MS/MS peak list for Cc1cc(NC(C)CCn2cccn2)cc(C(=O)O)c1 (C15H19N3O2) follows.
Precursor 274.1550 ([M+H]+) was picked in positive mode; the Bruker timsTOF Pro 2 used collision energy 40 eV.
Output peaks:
m/z,norm. int.
69.0448,339
81.0447,749
123.0922,999
134.0972,23
164.0709,263
178.0869,33
200.1197,50
Collision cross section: 165.5
